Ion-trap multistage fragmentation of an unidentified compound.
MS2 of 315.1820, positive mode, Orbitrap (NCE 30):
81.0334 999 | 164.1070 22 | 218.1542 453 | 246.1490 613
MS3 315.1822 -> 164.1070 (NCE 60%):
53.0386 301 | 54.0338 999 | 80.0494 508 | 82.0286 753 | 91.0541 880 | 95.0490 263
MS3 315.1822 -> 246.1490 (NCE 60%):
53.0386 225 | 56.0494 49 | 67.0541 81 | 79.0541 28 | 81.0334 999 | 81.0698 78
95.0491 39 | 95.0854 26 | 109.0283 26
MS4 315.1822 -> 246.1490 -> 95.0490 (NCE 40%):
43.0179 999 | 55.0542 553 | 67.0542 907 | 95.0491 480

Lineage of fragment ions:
C17H23N4O2+ -(C7H9N3O)-> C10H14NO+
C17H23N4O2+ -(C2H3N3)-> C15H20NO2+ -(C9H13NO)-> C6H7O+
{"adduct": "[M+H]+", "formula": "C17H22N4O2", "smiles": "O=C(c1ccc(Cn2ccnn2)o1)N1CCC2(CCCC2)CC1"}
